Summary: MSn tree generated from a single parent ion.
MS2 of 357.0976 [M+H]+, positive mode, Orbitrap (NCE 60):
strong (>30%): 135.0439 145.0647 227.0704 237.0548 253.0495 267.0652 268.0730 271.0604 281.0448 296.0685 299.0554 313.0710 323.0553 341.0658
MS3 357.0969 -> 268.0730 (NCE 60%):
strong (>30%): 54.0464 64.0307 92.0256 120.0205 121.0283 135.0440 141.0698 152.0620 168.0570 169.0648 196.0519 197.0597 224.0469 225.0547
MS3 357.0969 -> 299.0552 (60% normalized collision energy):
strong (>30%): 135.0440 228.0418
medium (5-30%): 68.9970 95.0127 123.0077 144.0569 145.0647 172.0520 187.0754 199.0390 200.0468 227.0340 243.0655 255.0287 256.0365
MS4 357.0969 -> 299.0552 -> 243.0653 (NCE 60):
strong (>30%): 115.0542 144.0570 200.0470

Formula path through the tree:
C19H17O7+ -(C3H5O3)-> C16H12O4+
C19H17O7+ -(C3H6O)-> C16H11O6+ -(C2O2)-> C14H11O4+
Q: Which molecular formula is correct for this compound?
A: C19H16O7
Q: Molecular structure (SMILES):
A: COc1ccc(-c2oc3cc4c(c(OC)c3c(=O)c2OC)OCO4)cc1
Q: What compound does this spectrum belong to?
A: 7,9-dimethoxy-6-(4-methoxyphenyl)-[1,3]dioxolo[4,5-g]chromen-8-one
